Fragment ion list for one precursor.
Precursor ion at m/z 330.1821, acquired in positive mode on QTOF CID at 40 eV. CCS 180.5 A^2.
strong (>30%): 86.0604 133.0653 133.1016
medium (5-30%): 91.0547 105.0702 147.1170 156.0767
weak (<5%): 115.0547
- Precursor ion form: [M+H]+
- From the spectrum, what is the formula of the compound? C18H23N3O3
- Name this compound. 1-[3-(1,2,4-oxadiazol-3-yl)morpholin-4-yl]-3-[4-(propan-2-yl)phenyl]propan-1-one
- Canonical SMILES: CC(C)c1ccc(CCC(=O)N2CCOCC2c2ncon2)cc1
